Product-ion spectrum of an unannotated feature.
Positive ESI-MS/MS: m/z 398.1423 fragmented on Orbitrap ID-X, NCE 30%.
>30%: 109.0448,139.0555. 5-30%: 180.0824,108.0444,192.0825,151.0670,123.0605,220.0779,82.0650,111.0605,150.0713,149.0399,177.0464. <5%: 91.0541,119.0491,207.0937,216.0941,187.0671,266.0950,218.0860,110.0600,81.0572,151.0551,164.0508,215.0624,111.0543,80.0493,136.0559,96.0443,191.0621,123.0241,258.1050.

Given [M+H]+, one obtains M = 398.1423 - 1.0073 = 397.1350 Da.
Mass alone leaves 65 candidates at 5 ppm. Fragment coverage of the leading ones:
C20H17F2N5O2 0.0 ppm, 100%
C11H19F3N9O2P -0.3 ppm, 99%
C17H18F3N5O3 -2.9 ppm, 100%
Fragment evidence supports C20H17F2N5O2 and C17H18F3N5O3 equally; accepted formula C20H17F2N5O2 at 0.0 ppm with RDBE 14.
Taking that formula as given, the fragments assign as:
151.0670 C8H8FN2+, loss of C12H10FN3O2
139.0555 C8H8FO+, loss of C12H10FN5O
123.0605 C8H8F+, loss of C12H10FN5O2
111.0605 C7H8F+, loss of C13H10FN5O2
109.0448 C7H6F+, loss of C13H12FN5O2; fluorobenzyl
Interpreted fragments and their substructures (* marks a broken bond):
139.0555 *CCOc1ccc(F)cc1
111.0605 *Cc1cccc(F)c1
109.0448 *Cc1cccc(F)c1
The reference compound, C(COc1ccc(F)cc1)n1nnc(-c2nc(Cc3cccc(F)c3)no2)c1C, has the formula C20H17F2N5O2.
